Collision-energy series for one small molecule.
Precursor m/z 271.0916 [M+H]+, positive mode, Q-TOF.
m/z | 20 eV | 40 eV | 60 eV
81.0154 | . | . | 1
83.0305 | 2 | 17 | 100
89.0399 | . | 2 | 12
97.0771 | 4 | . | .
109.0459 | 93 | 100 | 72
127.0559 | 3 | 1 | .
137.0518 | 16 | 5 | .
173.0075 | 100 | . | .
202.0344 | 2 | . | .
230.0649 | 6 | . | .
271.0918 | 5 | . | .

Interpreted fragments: 173.0075 C7H6FO2S+; 109.0459 C7H6F+. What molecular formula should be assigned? C12H15FN2O2S. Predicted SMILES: CCN(CCC#N)S(=O)(=O)c1ccc(C)c(F)c1.
